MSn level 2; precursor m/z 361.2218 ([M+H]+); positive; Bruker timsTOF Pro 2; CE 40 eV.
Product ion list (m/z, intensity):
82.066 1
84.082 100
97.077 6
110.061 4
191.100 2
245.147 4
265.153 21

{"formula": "C17H27F3N4O", "smiles": "CCc1nccn1C1CCCN(C(=O)NC(C(C)CC)C(F)(F)F)C1"}
